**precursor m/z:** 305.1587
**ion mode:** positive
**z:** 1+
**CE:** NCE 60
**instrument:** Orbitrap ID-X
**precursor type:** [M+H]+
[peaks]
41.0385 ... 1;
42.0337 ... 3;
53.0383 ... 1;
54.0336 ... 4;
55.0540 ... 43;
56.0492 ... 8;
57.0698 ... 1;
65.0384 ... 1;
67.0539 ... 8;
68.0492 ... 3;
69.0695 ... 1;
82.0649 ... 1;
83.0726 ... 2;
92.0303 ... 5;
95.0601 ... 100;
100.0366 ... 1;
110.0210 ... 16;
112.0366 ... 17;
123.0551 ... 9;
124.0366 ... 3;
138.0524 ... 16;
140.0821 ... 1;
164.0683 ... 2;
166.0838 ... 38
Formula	C13H19F3N4O
Smiles	N1(CC(F)(F)F)CCC(NC(=O)Cc2cnn(C)c2)CC1
